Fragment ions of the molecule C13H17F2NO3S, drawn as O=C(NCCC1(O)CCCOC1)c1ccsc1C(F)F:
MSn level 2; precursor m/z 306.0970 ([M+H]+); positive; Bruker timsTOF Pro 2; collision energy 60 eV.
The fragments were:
77.0394[85] 86.9706[54] 91.0552[90] 93.0705[40] 110.0068[37] 111.0809[29] [C7H11O+] 112.9861[141] [C5H2FS+] 115.0015[36] [C5H4FS+] 122.0065[50] 132.9923[999] 140.9811[40] 160.9873[411] [C6H3F2OS+]
CCS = 165.0
